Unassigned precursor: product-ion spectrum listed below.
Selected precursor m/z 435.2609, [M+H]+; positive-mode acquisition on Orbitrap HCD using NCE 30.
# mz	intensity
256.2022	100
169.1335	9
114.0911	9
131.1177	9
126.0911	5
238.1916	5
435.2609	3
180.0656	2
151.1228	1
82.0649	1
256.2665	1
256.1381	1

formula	C22H34N4O5
groups	ester; amide; methoxy; tertiary amine; piperidine; morpholine
smiles	COC(=O)c1c(C)[nH]c(C(=O)N2CCC(CC(=O)NCCN3CCOCC3)CC2)c1C
